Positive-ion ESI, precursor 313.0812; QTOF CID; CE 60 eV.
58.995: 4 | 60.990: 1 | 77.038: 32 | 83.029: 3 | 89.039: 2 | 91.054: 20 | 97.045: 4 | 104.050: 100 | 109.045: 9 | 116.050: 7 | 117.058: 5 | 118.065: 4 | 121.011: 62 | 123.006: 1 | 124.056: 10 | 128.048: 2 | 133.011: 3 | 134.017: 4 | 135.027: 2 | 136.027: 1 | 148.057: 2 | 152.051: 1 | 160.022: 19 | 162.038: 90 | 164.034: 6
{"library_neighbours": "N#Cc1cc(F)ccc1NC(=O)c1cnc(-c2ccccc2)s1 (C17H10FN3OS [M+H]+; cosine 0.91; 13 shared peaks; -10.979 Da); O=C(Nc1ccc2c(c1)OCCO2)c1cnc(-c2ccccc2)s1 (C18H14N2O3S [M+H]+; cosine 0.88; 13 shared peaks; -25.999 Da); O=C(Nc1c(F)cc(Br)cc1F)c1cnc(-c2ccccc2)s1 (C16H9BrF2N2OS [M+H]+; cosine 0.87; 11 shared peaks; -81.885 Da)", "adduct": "[M+H]+", "neutral_mass": "312.0733", "formula": "C17H13FN2OS", "smiles": "Cc1ccc(F)cc1NC(=O)c1cnc(-c2ccccc2)s1"}
